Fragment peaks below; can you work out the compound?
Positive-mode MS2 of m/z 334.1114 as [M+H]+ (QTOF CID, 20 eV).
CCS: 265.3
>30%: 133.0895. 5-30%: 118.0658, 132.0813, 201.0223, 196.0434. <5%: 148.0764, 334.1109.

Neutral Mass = 333.1035
Precursor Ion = C17H20NO4S+
Fragments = 133.0895 C9H11N+, 132.0813 C9H10N+, 118.0658 C8H8N+
Formula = C17H19NO4S
Rdbe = 9
Groups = methoxy, aniline nitrogen, sulfonamide, benzene ring
Name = 1-(2,4-dimethoxybenzenesulfonyl)-2-methyl-2,3-dihydro-1H-indole
Smiles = COc1cc(OC)ccc1S(=O)(=O)N1c2ccccc2CC1C
